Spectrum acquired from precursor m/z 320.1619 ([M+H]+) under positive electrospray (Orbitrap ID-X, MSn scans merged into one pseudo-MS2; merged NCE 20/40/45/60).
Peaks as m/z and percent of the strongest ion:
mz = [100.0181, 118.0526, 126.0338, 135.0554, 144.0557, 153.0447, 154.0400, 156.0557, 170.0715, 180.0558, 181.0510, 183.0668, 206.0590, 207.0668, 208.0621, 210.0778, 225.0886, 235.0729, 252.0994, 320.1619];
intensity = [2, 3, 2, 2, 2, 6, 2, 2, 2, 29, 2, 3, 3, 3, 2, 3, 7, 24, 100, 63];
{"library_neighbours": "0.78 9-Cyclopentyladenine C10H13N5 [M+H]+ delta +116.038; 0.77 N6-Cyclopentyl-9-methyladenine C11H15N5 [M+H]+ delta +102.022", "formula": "C17H17N7", "precursor_ion": "C17H18N7+", "class": "Organoheterocyclic compounds > Pyridines and derivatives > Pyrazolylpyridines", "groups": "pyridine; pyrazole; pyrimidine", "smiles": "Nc1ncnc2c1c(-c1cnc3[nH]ccc3c1)nn2C1CCCC1"}
